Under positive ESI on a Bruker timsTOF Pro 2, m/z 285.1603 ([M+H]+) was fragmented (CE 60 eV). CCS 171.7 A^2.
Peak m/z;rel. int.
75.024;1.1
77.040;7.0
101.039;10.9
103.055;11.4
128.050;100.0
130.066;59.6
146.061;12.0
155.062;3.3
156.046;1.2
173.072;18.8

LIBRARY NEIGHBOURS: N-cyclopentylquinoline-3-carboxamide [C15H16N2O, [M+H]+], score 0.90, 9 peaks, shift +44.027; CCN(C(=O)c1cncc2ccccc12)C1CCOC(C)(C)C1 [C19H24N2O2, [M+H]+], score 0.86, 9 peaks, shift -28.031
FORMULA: C17H20N2O2
FRAGMENTS: 173.072 C10H9N2O+, 130.066 C9H8N+, 128.050 C9H6N+
DIAGNOSTIC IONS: 77.040 = phenyl
SMILES: O=C(NC1(CCO)CCCC1)c1cnc2ccccc2c1
